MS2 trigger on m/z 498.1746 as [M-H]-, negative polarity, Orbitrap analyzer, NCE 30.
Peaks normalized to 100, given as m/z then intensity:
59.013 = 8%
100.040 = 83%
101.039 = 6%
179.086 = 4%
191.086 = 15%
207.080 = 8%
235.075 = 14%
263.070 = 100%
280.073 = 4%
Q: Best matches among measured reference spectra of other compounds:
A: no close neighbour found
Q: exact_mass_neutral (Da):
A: 499.1842
Q: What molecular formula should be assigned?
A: C26H29NO9
Q: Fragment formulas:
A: 263.070 C17H11O3-; 235.075 C16H11O2-; 207.080 C15H11O-; 191.086 C15H11-; 100.040 C4H6NO2-
Q: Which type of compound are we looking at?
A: Organic oxygen compounds > Organooxygen compounds > Carbohydrates and carbohydrate conjugates
Q: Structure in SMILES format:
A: COCC1OC(OC2OC(=O)C(C(O)c3ccccc3)=C2c2ccccc2)C(NC(C)=O)C(O)C1O
